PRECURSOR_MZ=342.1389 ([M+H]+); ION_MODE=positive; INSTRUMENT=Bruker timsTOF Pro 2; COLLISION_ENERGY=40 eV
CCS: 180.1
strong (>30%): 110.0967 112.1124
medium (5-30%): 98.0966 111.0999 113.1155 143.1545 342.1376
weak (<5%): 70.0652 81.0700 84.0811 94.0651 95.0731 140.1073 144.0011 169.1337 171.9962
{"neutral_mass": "341.1306", "candidate_formulas": "C16H21ClFN3O2 (+2.9 ppm), C15H21FN3O3P (+3.4 ppm), C13H27NO5S2 (-4.2 ppm), C11H21ClF5N3O (+6.7 ppm); 53 CHNOPSFCl formulas within 10 ppm", "formula": "C16H21ClFN3O2", "diagnostic_ions": "84.0811 = tetrahydropyridinium (piperidine type)", "smiles": "C1C(CN(C)C(=O)C(=O)Nc2cccc(Cl)c2F)CCCN1C", "name": "N'-(3-chloro-2-fluorophenyl)-N-methyl-N-[(1-methylpiperidin-3-yl)methyl]ethanediamide"}
